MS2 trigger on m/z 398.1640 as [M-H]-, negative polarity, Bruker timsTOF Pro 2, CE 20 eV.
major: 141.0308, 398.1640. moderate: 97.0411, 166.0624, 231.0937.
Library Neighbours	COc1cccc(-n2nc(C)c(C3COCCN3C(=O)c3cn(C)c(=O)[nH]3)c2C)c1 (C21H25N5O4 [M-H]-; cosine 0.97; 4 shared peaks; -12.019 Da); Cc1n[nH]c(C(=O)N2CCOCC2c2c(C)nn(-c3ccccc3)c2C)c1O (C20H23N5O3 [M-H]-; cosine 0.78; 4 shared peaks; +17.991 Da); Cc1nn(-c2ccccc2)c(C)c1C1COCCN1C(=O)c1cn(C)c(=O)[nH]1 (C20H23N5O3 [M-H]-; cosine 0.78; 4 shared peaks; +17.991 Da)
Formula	C20H22FN5O3
Fragments	231.0937 C13H12FN2O-; 166.0624 C7H8N3O2-; 97.0411 C4H5N2O-
Groups	amide; benzene ring; morpholine; imidazole; pyrazole; aryl fluoride
Smiles	Cc1nn(-c2ccccc2F)c(C)c1C1COCCN1C(=O)c1cn(C)c(=O)[nH]1
